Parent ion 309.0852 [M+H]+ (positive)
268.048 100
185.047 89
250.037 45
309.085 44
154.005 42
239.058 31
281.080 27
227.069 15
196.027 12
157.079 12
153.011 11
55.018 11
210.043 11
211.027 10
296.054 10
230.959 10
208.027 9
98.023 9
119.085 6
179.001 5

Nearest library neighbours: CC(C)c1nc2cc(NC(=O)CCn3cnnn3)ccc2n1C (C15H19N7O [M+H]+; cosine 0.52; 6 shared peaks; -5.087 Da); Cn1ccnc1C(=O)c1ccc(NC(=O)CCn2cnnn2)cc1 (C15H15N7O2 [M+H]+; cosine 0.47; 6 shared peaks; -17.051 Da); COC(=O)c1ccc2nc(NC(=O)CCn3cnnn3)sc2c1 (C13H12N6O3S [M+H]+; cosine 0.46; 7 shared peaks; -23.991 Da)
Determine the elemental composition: C12H13ClN6O2
Precursor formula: C12H14ClN6O2+
Assigned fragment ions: 239.058 C11H12ClN2O2+; 211.027 C9H8ClN2O2+; 179.001 C8H4ClN2O+; 153.011 C8H6ClO+; 55.018 C3H3O+
What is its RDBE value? 9
Inferred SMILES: CNC(=O)c1cc(NC(=O)CCn2cnnn2)ccc1Cl
Which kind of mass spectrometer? Orbitrap ID-X
CE: 15% (normalized)
